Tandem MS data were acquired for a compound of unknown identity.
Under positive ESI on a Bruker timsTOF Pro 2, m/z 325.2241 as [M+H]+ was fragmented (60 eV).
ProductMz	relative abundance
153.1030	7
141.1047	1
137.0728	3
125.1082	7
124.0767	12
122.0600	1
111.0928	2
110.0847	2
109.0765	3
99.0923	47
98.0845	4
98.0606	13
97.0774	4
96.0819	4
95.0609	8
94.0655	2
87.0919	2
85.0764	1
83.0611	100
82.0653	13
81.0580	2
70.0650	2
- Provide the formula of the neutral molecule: C16H28N4O3
- Molecular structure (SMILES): n1(CCC(=O)N2CCN(C(COC)COC)CC2)cc(C)cn1
